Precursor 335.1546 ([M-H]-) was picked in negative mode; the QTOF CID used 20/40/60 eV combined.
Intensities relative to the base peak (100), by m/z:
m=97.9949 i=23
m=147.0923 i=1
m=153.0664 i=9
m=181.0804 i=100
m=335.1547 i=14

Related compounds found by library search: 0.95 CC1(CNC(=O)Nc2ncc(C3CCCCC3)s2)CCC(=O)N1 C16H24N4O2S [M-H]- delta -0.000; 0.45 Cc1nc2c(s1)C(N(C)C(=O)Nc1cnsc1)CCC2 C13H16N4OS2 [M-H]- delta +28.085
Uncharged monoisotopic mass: 336.1620
Assigned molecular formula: C16H24N4O2S
What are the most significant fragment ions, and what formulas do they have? 181.0804 C9H13N2S-, 153.0664 C7H9N2O2-, 97.9949 C3H2N2S-
Give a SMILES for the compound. NC(=O)CC1CC(NC(=O)Nc2ncc(C3CCCCC3)s2)C1
